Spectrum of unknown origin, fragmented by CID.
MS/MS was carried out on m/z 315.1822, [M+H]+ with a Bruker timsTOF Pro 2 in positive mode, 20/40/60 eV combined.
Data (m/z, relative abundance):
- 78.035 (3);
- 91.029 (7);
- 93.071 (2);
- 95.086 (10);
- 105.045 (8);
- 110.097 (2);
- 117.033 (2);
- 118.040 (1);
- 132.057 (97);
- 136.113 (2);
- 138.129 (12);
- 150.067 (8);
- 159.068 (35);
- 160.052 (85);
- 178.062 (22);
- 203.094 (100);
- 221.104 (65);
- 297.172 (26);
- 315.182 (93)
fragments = 297.172 C17H21N4O+; 221.104 C10H13N4O2+; 203.094 C10H11N4O+; 160.052 C8H6N3O+; 159.068 C8H7N4+; 138.129 C9H16N+; 132.057 C7H6N3+; 95.086 C7H11+
formula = C17H22N4O2
rdbe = 9
groups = amide, pyridine, morpholine, imidazole
smiles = Cn1cnc2c(C(=O)N3CCOC4(CCCCC4)C3)ccnc21
